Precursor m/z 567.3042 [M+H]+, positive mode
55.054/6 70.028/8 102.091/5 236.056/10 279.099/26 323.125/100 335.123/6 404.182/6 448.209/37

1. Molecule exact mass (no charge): 566.2965
2. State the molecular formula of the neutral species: C28H38N8O5
3. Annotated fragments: 448.209 C23H26N7O3+; 404.182 C21H22N7O2+; 323.125 C16H15N6O2+; 102.091 C5H12NO+; 70.028 C3H4NO+; 55.054 C4H7+
4. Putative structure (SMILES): C1CN(c2nc(-c3ccc(NC(=O)N4CCOC(C)C4)cc3)nc3c2cnn3CCCCCCC(=O)NO)CCO1
5. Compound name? HDACs/mTOR Inhibitor 1
6. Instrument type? Orbitrap ID-X
7. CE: NCE 60%
